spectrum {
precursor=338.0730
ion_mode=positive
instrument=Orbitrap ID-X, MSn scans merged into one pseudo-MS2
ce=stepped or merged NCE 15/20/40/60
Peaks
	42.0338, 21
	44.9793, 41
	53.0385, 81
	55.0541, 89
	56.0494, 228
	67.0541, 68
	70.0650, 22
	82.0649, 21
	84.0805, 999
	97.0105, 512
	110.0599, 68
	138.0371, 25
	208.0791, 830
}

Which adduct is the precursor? [M+H]+
MONOISOTOPIC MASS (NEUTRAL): 337.0652
Molecular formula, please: C15H16ClN3O2S
Top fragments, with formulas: 208.0791 C11H14NOS+; 110.0599 C6H8NO+; 97.0105 C5H5S+; 84.0805 C5H10N+; 67.0541 C5H7+; 56.0494 C3H6N+; 55.0541 C4H7+; 53.0385 C4H5+
What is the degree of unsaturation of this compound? 9
Best-matching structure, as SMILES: O=C(Cc1cccs1)N1CCCC(Oc2ncc(Cl)cn2)C1
